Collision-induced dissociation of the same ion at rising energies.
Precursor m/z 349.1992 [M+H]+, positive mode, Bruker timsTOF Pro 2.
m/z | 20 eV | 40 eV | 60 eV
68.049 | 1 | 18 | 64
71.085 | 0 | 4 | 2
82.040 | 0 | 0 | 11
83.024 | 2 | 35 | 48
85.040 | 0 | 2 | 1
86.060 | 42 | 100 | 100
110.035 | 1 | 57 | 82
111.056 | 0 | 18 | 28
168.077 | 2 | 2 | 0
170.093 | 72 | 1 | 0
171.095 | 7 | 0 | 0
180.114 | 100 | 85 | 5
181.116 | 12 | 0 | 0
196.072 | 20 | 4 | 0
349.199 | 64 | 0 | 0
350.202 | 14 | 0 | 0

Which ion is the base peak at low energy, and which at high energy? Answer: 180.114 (C9H14N3O+) and 86.060 (C4H8NO+), respectively.
Question: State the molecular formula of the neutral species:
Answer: C16H24N6O3
Question: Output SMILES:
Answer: c1(C2CC(O)CN2C(=O)Nc2ccn(CCC(C)C)n2)nc(C)no1
